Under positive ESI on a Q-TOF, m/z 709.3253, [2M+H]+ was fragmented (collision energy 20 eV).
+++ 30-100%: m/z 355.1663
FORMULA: C20H22N2O4
